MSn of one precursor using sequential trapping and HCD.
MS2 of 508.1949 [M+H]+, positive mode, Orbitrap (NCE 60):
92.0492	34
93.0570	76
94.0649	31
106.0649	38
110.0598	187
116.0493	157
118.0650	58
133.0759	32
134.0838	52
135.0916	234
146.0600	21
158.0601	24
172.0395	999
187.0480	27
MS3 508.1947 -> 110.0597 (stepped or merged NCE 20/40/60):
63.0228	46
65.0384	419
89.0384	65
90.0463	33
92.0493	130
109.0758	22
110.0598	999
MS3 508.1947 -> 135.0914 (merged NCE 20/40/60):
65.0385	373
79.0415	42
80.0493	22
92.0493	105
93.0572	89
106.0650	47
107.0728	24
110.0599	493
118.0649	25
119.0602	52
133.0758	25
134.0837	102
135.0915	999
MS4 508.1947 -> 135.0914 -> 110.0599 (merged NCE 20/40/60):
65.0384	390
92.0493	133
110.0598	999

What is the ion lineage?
C27H25F3N5O2+ -(C19H14F3N3O2)-> C8H11N2+
1. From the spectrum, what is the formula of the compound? C27H24F3N5O2
2. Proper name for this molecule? SPHINX31
3. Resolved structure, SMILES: O=C(Nc1cc(C(F)(F)F)ccc1N1CCN(Cc2ccccn2)CC1)c1ccc(-c2ccncc2)o1
